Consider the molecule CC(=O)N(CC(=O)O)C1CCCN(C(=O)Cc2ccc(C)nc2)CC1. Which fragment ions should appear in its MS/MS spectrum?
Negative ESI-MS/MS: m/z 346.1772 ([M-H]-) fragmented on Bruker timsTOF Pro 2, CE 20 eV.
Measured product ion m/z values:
mz,intensity
106.0665,11
171.1135,21
213.1242,26
229.1352,3
302.1874,26
304.1673,83
346.1777,100
Ion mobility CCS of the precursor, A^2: 181.2
